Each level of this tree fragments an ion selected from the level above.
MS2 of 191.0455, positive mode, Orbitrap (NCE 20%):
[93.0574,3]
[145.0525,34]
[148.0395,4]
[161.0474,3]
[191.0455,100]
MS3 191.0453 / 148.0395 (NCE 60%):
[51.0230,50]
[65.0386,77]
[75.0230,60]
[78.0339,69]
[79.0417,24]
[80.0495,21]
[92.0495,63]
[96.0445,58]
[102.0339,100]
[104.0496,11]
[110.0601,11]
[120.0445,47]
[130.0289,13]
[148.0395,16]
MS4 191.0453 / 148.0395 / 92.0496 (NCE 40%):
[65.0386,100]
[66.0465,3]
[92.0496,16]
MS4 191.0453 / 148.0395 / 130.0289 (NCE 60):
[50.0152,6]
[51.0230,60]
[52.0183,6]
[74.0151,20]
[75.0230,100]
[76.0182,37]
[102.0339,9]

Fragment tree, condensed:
C9H7N2O3+, minus CHNO gives C8H6NO2+, minus C2O2 gives C6H6N+
C9H7N2O3+, minus CHNO gives C8H6NO2+, minus H2O gives C8H4NO+
ADDUCT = [M+H]+
FORMULA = C9H6N2O3
CLASS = Nitroquinolines and derivatives
SMILES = O=[N+]([O-])c1ccc(O)c2ncccc12
NAME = Nitroxoline
